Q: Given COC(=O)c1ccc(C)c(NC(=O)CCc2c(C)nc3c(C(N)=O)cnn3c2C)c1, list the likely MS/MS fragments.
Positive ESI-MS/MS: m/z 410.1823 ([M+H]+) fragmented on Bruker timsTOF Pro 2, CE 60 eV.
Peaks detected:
94.066;10, 131.061;3, 158.072;8, 159.080;7, 160.064;14, 173.059;9, 174.065;5, 186.067;100, 188.046;7, 200.082;9, 228.077;17, 393.156;3
Ion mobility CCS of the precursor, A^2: 191.8
